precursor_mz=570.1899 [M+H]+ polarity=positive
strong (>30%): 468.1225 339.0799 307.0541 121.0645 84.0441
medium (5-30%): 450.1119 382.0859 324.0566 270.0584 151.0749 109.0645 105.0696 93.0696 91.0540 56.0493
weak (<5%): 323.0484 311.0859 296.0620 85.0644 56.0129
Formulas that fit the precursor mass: C28H31N3O8S (-1.0 ppm), C32H29ClFN5S (+1.8 ppm), C20H32FN5O11S (+4.1 ppm); 279 CHNOPSFCl formulas within 5 ppm
MolecularFormula: C28H31N3O8S
Structure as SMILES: COc1ccccc1C(Cn1c(=O)n(C(C)(C)C(=O)O)c(=O)c2c(C)c(-c3ncco3)sc21)OC1CCOCC1
Identify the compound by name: Firsocostat
MS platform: Orbitrap ID-X
Which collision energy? stepped or merged NCE 15/20/60
